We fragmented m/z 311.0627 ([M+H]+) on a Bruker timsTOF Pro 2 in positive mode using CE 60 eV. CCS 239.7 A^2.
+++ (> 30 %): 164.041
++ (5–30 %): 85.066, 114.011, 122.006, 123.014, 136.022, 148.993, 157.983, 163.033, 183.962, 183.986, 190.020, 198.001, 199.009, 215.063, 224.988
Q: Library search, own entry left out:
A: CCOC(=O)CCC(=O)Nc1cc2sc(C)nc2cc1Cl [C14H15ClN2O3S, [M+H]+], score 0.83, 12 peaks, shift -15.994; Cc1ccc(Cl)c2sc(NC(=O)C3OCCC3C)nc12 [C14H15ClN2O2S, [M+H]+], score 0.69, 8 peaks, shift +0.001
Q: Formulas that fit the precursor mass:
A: C14H15ClN2O2S (+3.7 ppm), C13H17Cl2FO3 (+5.0 ppm), C9H12F6N2OS (-6.5 ppm), C11H19ClN2O2S2 (-7.2 ppm), C11H10F4N2O4 (-7.2 ppm); 83 CHNOPSFCl formulas within 10 ppm
Q: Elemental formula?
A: C14H15ClN2O2S
Q: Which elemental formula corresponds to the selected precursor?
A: C14H16ClN2O2S+
Q: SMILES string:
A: Cc1nc2cc(Cl)c(NC(=O)C3(C)CCCO3)cc2s1
